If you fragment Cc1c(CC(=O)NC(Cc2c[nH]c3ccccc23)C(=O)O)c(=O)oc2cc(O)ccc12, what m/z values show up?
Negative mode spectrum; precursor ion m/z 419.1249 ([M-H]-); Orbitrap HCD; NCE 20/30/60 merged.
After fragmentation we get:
74.0240/10.0 | 82.0291/5.5 | 91.0545/4.4 | 109.0286/9.0 | 116.0497/32.3 |
135.0441/37.9 | 142.0652/14.8 | 145.0648/4.7 | 146.0601/4.6 | 147.0440/14.3 |
159.0916/4.0 | 187.0387/69.2 | 189.0543/15.1 | 203.0811/42.7 | 215.0335/100.0 |
229.0602/4.1 | 239.0809/12.3 | 246.0755/4.6 | 375.1328/7.9 | 419.1226/46.7
